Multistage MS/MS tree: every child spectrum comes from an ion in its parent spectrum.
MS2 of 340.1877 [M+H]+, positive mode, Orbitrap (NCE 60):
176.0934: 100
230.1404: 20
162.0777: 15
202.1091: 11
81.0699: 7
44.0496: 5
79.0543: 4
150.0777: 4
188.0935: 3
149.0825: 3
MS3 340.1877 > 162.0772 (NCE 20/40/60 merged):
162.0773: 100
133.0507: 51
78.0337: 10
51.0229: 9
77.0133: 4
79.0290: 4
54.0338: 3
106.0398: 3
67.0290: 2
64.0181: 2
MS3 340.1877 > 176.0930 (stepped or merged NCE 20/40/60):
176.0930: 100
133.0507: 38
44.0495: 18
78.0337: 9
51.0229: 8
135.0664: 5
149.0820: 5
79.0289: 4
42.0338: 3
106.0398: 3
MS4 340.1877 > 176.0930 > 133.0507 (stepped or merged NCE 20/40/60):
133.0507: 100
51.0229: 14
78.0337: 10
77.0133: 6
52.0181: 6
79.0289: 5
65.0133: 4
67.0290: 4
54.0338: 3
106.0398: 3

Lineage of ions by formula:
C17H22N7O+ -(C10H14N2O)-> C7H8N5+
C17H22N7O+ -(C9H12N2O)-> C8H10N5+ -(C2H5N)-> C6H5N4+
FORMULA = C17H21N7O
SMILES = Cc1cnc(OCC2CCCN(c3ncnc4c3cnn4C)C2)nc1
